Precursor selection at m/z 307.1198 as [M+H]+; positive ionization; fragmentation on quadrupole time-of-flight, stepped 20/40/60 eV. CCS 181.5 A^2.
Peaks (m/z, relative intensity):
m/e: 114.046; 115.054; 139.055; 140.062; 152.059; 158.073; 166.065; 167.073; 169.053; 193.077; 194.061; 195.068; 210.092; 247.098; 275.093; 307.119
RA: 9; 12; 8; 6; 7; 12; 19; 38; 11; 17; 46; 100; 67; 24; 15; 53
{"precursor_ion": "C17H15N4O2+", "formula": "C17H14N4O2", "smiles": "COc1ccc2ccccc2c1-c1cc(Cn2cncn2)on1", "name": "1-{[3-(2-methoxynaphthalen-1-yl)-1,2-oxazol-5-yl]methyl}-1H-1,2,4-triazole"}
